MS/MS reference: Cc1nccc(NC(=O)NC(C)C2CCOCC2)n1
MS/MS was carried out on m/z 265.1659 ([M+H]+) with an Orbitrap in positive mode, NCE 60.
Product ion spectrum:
TALL (> 30 %) | 69.0444 110.0709
MEDIUM (5–30 %) | 42.0337 93.0443
SHORT (≤ 5 %) | 136.0502
